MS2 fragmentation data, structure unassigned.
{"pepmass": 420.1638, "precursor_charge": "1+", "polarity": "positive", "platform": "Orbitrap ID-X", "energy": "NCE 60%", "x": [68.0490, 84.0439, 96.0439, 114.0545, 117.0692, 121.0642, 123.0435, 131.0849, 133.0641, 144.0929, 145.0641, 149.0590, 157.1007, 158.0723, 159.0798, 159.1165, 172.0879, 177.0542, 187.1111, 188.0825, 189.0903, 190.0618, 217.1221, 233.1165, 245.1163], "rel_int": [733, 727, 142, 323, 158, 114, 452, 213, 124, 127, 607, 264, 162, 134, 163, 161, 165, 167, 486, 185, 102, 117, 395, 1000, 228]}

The [M+H]+ assignment implies a neutral mass of 420.1638 - 1.0073 = 419.1565 Da.
Note: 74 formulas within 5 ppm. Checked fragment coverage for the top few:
C14H22FN7O7 +0.1 ppm, 100%
C15H26N5O7P -1.1 ppm, 100%
C19H24F3NO6 +2.3 ppm, 100%
C25H25NO3S +2.4 ppm, 100%
C21H25NO8 -3.6 ppm, 100%
Tied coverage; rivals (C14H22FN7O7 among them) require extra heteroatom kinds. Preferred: C21H25NO8, -3.6 ppm, RDBE 10.
Reading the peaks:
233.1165 C14H17O3+, loss of C7H9NO5
187.1111 C13H15O+, loss of C8H11NO7
145.0641 C10H9O+, loss of C11H17NO7
84.0439 C4H6NO+, loss of C17H20O7
68.0490 C4H6N+, loss of C17H20O8
Putative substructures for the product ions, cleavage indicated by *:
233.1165 *Oc1ccc2c(CCCC)cc(=O)oc2c1C
So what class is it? Amino acids, peptides, and analogues
The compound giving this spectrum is EiM07-16978, C21H25NO8, SMILES OC(=O)CCC(NC(=O)COc1ccc2c(CCCC)cc(=O)oc2c1C)C(=O)O.
